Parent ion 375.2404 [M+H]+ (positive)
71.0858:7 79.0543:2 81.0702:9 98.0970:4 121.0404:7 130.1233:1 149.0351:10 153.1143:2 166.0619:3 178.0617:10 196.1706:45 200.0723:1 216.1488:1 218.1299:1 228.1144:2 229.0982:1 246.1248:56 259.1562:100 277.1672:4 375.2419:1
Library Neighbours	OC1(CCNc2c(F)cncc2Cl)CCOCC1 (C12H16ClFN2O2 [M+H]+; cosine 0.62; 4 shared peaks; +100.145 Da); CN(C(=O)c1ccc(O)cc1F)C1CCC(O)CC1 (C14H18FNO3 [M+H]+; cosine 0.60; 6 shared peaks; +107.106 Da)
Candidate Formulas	C18H35N2O4P (-0.9 ppm), C12H32ClFN8O2 (+2.8 ppm), C20H30N4O3 (+3.6 ppm), C18H32F2N4S (+4.1 ppm); 30 CHNOPSFCl formulas within 10 ppm
Formula	C20H30N4O3
Rdbe	8
Smiles	CC(C)C(C)C(=O)N1CCCCC1CN(C)C(=O)c1cccc(C(N)=O)n1
Instrument	Bruker timsTOF Pro 2
Collision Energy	40 eV
Ccs	184.9
